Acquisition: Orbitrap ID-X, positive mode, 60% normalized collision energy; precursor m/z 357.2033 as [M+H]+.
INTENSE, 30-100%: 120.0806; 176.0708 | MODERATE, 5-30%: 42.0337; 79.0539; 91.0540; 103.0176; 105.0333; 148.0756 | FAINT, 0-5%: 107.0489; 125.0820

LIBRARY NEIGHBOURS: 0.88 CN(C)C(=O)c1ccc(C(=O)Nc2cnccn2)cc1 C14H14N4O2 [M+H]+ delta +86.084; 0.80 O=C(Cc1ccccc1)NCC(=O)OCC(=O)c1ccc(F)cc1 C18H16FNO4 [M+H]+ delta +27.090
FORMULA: C18H24N6O2
FRAGMENTS: 176.0708 C10H10NO2+, 120.0806 C8H10N+, 91.0540 C7H7+
DIAGNOSTIC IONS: 105.0333 = benzoyl
SMILES: CN(C)C(=O)c1ccc(C(=O)N2CCC(c3nc(N)n(C)n3)CC2)cc1
